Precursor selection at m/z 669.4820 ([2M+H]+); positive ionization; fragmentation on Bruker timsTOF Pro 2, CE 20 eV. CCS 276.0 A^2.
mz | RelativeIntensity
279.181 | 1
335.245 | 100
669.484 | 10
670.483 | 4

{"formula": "C18H30N4O2", "fragments": "335.245 C18H31N4O2+", "groups": "amide", "smiles": "CC1CCC(N(C(=O)Cn2cnn(C(C)(C)C)c2=O)C2CC2)CC1", "name": "2-(1-tert-butyl-5-oxo-4,5-dihydro-1H-1,2,4-triazol-4-yl)-N-cyclopropyl-N-(4-methylcyclohexyl)acetamide"}
